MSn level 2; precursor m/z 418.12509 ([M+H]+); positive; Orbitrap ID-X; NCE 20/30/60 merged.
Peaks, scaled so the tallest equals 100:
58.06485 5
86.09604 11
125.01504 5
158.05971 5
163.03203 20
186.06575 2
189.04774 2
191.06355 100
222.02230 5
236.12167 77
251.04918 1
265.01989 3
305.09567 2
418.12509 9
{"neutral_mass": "417.1181", "fragments": "236.12167 C12H18N3S+, 191.06355 C10H11N2S+, 163.03203 C8H7N2S+, 86.09604 C5H12N+, 58.06485 C3H8N+", "formula": "C20H23N3O3S2", "smiles": "CN(C)CCCN(C(=O)CS(=O)(=O)c1ccccc1)c1nc2ccccc2s1"}
